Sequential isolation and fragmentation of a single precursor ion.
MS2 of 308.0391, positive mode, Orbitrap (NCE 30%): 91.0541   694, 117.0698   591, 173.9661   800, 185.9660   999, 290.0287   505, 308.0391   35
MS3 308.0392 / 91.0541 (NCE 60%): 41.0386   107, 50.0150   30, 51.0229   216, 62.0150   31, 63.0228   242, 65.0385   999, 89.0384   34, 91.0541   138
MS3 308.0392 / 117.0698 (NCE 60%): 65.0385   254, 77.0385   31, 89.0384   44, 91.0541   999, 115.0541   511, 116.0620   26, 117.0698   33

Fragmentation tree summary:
C13H15BrN3O+, minus C6H8BrN3O gives C7H7+
C13H15BrN3O+, minus C4H6BrN3O gives C9H9+
{"adduct": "[M+H]+", "formula": "C13H14BrN3O", "smiles": "OC(CNc1ncc(Br)cn1)Cc1ccccc1", "name": "1-[(5-Bromopyrimidin-2-yl)amino]-3-phenylpropan-2-ol"}
